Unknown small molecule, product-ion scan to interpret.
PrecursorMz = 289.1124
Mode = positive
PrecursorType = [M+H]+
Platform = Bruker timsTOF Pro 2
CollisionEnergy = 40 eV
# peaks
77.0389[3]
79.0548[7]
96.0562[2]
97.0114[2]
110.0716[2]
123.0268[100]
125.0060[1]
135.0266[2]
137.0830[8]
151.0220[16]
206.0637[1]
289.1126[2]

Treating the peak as [M+H]+ leaves a neutral of 289.1124 - 1.0073 = 288.1051 Da.
Taking C14H16N4OS from the 37 candidates at 10 ppm (+2.2 ppm error, RDBE 9).
Main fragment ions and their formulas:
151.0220 C8H7OS+, loss of C6H10N4
137.0830 C6H9N4+, loss of C8H8OS
123.0268 C7H7S+, loss of C7H10N4O
Explained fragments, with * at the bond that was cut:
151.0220 *C(=O)c1sccc1C1CC1
137.0830 *N1CCn2c(C)nnc2C1
123.0268 *c1sccc1C1CC1
Result: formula C14H16N4OS, SMILES Cc1nnc2n1CCN(C(=O)c1sccc1C1CC1)C2
